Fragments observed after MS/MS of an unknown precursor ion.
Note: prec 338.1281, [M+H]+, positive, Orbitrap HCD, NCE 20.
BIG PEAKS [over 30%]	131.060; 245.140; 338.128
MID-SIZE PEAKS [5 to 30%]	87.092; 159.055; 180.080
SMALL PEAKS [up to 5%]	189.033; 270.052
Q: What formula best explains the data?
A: C14H19N5O3S
Q: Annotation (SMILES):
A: CNS(=O)(=O)N1CCN(C(=O)Cc2c[nH]c3ncccc23)CC1
